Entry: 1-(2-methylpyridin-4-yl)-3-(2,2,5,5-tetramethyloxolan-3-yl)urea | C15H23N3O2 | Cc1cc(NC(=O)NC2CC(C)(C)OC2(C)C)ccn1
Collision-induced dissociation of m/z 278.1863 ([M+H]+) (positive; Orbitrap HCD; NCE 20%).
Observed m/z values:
278.1861 100 C15H24N3O2+
149.0708 5 C8H9N2O+
135.0550 28 C7H7N2O+
109.0758 67 C6H9N2+
